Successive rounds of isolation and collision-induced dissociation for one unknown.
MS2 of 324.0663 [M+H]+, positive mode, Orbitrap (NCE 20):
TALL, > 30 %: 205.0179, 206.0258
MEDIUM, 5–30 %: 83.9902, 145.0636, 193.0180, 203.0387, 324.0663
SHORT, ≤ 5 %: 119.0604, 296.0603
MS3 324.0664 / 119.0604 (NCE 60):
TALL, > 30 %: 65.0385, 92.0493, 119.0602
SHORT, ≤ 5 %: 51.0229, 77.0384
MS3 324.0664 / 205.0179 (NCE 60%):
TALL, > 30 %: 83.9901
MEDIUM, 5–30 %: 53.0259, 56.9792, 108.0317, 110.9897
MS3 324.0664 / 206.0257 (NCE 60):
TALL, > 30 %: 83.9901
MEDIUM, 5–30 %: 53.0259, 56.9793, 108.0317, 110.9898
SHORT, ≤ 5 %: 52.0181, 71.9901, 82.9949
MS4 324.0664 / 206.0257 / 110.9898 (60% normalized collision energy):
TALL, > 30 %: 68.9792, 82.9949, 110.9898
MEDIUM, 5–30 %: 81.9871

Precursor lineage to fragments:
C14H10N7OS+, minus C6H5N3 gives C8H5N4OS+
C14H10N7OS+, minus C6H4N3 gives C8H6N4OS+
1. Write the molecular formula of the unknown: C14H9N7OS
2. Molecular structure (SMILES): c1ccoc1-c1nn2c(Cn3nnc4ccccc43)nnc2s1
